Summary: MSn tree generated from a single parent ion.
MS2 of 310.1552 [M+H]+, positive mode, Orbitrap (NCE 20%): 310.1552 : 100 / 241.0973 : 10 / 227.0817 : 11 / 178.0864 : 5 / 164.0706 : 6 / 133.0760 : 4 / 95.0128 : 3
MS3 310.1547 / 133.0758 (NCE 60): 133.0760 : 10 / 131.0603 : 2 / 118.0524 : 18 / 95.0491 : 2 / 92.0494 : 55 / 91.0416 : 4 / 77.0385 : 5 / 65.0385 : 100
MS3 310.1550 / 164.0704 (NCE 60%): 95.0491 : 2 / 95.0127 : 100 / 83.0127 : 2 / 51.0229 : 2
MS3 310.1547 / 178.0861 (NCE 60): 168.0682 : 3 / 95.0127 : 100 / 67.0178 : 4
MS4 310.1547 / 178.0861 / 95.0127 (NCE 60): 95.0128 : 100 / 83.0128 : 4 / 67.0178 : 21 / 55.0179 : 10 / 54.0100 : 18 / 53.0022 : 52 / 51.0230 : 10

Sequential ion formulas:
C18H20N3O2+, minus C10H11NO2 gives C8H9N2+
C18H20N3O2+, minus C9H10N2 gives C9H10NO2+
C18H20N3O2+, minus C8H8N2 gives C10H12NO2+, minus C5H9N gives C5H3O2+
FORMULA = C18H19N3O2
SMILES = Cn1c(C2CCCCN2C(=O)c2ccco2)nc2ccccc21
